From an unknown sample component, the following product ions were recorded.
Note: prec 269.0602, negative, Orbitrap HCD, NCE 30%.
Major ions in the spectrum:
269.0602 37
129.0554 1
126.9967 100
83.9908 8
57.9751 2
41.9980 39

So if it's [M-H]-, the molecule itself is 269.0602 + 1.0073 = 270.0675 Da.
Of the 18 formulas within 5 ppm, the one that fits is C11H14N2O4S (+0.2 ppm, RDBE 6).
Major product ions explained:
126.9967 C4H3N2OS-, loss of C7H10O3
83.9908 C3H2NS-, loss of C8H11NO4
41.9980 CNO-, loss of C10H13NO3S; cyanate
Formula C11H14N2O4S - structure O=C(NCC1(C(=O)O)CCOCC1)c1cscn1.
